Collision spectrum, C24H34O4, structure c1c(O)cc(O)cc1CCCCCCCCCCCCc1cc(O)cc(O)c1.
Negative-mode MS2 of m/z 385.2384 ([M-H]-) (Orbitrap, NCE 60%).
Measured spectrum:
Tall, >30%: 41.003 81.034 122.037 135.045 315.231
Medium, 5-30%: 123.045 136.053 149.060 259.205 273.185 273.221 299.200 299.236 301.216 325.215 341.247 343.225
Short, <5%: 83.013 191.107 257.226
